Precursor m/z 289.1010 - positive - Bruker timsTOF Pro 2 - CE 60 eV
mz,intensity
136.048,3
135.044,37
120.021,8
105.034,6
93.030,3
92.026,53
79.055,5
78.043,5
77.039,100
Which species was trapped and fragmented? [M+H]+
What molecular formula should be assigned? C15H16N2O2S
Annotated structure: COc1ccccc1C(=O)N(c1nc(C)cs1)C1CC1
Which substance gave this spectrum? N-cyclopropyl-2-methoxy-N-(4-methyl-1,3-thiazol-2-yl)benzamide
